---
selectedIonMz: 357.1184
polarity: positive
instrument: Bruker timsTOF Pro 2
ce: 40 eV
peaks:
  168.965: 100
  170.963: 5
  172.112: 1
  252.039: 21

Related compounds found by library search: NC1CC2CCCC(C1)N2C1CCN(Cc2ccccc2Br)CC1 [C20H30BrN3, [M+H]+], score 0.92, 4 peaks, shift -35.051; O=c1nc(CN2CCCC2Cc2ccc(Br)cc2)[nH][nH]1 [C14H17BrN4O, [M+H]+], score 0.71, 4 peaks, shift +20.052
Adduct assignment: [M+H]+
Q: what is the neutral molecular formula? C16H25BrN2O2
Can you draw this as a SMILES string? c1ccc(Br)c(CN2CCC(NCC(O)COC)CC2)c1
